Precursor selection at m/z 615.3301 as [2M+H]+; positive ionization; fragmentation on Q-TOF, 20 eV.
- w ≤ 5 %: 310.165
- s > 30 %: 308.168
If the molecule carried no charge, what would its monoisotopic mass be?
307.1606
Best-fit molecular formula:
C17H25NO2S
What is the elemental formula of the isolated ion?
C34H51N2O4S2+
Assign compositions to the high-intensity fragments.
308.168 C17H26NO2S+
